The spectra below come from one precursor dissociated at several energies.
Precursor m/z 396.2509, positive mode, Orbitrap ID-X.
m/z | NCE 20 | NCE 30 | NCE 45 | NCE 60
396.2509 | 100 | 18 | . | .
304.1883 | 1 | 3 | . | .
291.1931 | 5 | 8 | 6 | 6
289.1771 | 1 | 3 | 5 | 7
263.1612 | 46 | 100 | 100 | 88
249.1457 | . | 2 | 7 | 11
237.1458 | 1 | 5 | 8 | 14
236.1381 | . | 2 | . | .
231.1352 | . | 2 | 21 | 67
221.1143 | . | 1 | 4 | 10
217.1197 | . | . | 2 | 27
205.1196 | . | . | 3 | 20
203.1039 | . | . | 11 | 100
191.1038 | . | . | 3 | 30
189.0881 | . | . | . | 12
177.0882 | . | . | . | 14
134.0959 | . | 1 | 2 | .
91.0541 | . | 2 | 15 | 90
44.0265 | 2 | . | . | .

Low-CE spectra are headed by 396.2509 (C21H30N7O+); high-CE spectra are headed by 203.1039 (C9H11N6+).
Question: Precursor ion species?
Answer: [M+H]+
Question: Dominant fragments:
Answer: 263.1612 C12H19N6O+; 249.1457 C11H17N6O+; 237.1458 C10H17N6O+; 231.1352 C11H15N6+; 217.1197 C10H13N6+; 205.1196 C9H13N6+; 203.1039 C9H11N6+; 191.1038 C8H11N6+
Question: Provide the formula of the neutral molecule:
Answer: C21H29N7O
Question: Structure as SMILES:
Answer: COCCCNc1nc(N2CCN(Cc3ccccc3)CC2)nc2c1cnn2C
